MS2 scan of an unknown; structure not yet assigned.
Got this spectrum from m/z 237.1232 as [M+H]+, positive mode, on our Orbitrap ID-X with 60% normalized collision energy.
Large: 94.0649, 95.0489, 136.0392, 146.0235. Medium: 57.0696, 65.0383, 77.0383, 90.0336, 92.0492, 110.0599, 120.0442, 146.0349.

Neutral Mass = 236.1161
Precursor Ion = C12H17N2O3+
Fragments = 146.0235 C8H4NO2+, 136.0392 C7H6NO2+, 120.0442 C7H6NO+, 95.0489 C6H7O+, 94.0649 C6H8N+, 92.0492 C6H6N+, 90.0336 C6H4N+, 57.0696 C4H9+
Diagnostic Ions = 77.0383 = phenyl; 57.0696 = butyl cation
Formula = C12H16N2O3
Rdbe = 6
Groups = carboxylic acid; urea; benzene ring
Smiles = CC(C)(C)NC(=O)Nc1cccc(C(=O)O)c1
